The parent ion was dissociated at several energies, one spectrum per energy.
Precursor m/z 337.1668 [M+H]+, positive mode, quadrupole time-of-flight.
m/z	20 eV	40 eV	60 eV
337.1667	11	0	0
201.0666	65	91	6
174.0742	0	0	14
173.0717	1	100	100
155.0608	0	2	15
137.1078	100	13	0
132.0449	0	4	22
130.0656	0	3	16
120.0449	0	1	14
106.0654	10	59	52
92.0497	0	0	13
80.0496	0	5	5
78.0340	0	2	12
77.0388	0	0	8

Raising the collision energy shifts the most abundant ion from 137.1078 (C8H13N2+) to 173.0717 (C10H9N2O+).
Annotate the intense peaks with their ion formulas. 201.0666 C11H9N2O2+; 173.0717 C10H9N2O+; 155.0608 C10H7N2+; 137.1078 C8H13N2+; 132.0449 C8H6NO+; 106.0654 C7H8N+; 92.0497 C6H6N+; 78.0340 C5H4N+
What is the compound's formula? C19H20N4O2
Which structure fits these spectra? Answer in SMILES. CC(c1ccccn1)N(C)C(=O)CCc1nc2ccccc2c(=O)[nH]1
